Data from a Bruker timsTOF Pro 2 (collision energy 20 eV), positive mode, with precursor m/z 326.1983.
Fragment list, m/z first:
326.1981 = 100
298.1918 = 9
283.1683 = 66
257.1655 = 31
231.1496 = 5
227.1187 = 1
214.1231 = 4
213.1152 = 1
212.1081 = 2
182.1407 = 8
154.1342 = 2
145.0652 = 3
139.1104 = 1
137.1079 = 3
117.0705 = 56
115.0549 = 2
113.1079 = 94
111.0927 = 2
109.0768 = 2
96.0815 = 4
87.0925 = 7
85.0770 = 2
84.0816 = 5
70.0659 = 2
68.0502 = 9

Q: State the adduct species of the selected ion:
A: [M+H]+
Q: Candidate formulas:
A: C10H25ClFN9 (+1.5 ppm), C18H23N5O (+2.3 ppm), C13H29FN3O3P (-6.3 ppm), C13H23F4N5 (+6.3 ppm), C11H28N5O4P (+9.6 ppm); 21 CHNOPSFCl formulas within 10 ppm
Q: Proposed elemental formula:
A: C18H23N5O
Q: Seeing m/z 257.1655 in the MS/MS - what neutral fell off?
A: C2H3N3
Q: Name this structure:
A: (3R,4S)-1-(2,3-dihydro-1H-indene-2-carbonyl)-N,N-dimethyl-4-(1H-1,2,3-triazol-1-yl)pyrrolidin-3-amine
Q: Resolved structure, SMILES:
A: CN(C)C1CN(C(=O)C2Cc3ccccc3C2)CC1n1ccnn1
